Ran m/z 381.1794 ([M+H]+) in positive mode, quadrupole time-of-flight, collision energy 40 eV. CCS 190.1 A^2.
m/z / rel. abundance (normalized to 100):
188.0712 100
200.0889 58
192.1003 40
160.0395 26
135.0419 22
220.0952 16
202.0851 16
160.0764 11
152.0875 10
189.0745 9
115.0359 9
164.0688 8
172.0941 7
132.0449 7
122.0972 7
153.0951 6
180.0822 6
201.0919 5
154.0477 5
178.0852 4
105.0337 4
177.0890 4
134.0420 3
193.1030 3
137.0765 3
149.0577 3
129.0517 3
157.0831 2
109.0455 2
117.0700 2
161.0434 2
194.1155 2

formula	C20H23F3N2O2
smiles	CCOc1ccc2cc(C(=O)N3CCC(C(F)(F)F)C4(CCC4)C3)[nH]c2c1
